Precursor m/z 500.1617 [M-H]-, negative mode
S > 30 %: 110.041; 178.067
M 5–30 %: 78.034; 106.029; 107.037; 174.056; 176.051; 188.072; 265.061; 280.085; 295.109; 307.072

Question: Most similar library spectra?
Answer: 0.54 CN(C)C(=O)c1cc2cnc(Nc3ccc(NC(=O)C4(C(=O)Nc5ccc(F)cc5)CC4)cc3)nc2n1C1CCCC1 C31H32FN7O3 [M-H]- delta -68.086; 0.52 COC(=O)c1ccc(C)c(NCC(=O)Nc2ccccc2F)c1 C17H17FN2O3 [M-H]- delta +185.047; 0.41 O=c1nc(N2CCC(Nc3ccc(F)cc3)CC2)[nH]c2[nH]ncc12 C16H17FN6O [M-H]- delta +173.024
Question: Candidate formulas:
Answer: C19H34F2N3O4PS2 (-1.3 ppm), C28H24FN3O5 (-2.0 ppm), C12H27ClF3N9O7 (+3.1 ppm); 180 CHNOPSFCl formulas within 5 ppm
Question: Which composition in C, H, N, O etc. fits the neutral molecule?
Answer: C28H24FN3O5
Question: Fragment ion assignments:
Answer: 307.072 C17H11N2O4-, 295.109 C17H15N2O3-, 280.085 C16H12N2O3-, 188.072 C11H10NO2-, 178.067 C10H9FNO-, 174.056 C10H8NO2-, 110.041 C6H5FN-, 107.037 C6H5NO-
Question: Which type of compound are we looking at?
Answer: Organic oxygen compounds > Organooxygen compounds > Ethers
Question: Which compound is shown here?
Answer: Cabozantinib
Question: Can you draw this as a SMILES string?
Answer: COc1cc2nccc(Oc3ccc(NC(=O)C4(C(=O)Nc5ccc(F)cc5)CC4)cc3)c2cc1OC
Question: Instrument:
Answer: Orbitrap ID-X
Question: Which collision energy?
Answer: 60% (normalized)
